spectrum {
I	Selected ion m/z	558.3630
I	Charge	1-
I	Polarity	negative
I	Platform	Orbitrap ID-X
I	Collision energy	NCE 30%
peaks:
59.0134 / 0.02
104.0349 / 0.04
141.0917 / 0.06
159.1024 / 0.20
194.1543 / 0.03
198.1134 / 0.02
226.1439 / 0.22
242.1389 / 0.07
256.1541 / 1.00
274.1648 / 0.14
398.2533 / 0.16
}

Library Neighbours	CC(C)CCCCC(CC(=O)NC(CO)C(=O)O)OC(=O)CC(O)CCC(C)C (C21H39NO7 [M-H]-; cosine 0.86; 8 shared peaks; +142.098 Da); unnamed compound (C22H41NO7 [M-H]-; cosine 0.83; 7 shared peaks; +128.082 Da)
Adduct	[M-H]-
Candidate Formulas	C26H50F5N5S (-0.8 ppm), C27H52F3NO7 (+1.2 ppm), C30H52ClF2N3O2 (-2.4 ppm), C29H53NO9 (-3.1 ppm), C25H49F4N5O4 (-3.2 ppm); 58 CHNOPSFCl formulas within 5 ppm
Formula	C29H53NO9
Groups	carboxylic acid; ester; amide; alcohol
Smiles	CC(C)CCCCC(CC(=O)NC(CO)C(=O)O)OC(=O)CC(CCC(C)C)OC(=O)CC(O)CCC(C)C
